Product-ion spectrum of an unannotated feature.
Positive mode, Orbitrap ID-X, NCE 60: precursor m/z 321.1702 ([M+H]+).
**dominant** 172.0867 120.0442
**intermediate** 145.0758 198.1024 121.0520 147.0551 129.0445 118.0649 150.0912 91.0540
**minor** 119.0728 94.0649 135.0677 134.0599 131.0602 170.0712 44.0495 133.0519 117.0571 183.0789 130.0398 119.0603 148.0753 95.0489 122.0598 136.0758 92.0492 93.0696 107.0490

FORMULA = C19H20N4O
SMILES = c12ccccc1ncc(N1CCN(c3ccccc3OC)CC1)n2
NAME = 2-[4-(2-methoxyphenyl)piperazin-1-yl]quinoxaline
